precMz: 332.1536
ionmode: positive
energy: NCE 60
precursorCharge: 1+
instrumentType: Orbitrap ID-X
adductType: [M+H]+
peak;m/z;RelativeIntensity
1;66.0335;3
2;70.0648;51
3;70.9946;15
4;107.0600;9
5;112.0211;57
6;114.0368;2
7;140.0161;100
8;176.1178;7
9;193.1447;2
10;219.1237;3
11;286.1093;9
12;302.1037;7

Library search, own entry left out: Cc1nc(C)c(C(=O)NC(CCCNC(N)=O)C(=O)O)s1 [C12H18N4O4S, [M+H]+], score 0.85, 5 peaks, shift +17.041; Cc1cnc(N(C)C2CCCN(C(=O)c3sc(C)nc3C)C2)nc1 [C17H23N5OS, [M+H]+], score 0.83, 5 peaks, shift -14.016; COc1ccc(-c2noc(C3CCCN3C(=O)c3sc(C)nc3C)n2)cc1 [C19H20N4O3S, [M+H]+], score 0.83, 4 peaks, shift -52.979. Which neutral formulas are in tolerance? C16H21N5OS (-1.1 ppm), C13H19F2N5O3 (+2.2 ppm), C18H22ClN3O (+3.6 ppm); 21 CHNOPSFCl formulas within 5 ppm. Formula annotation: C16H21N5OS. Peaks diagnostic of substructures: 70.0648 = pyrrolinium (proline/pyrrolidine immonium). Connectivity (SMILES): Cc1cc(N2CCCC2)nc(CNC(=O)c2sc(C)nc2C)n1.
